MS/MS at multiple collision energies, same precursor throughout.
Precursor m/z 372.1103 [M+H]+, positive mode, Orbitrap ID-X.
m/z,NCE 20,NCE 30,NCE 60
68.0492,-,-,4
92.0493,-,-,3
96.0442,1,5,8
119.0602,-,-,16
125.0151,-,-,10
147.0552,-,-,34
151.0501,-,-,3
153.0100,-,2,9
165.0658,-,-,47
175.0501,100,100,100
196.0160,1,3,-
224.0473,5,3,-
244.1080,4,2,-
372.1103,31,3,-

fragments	175.0501 C9H7N2O2+, 147.0552 C8H7N2O+, 119.0602 C7H7N2+
formula	C19H18ClN3O3
smiles	Cn1c(=O)[nH]c2cc(C(=O)N3CCC(Oc4ccccc4Cl)C3)ccc21
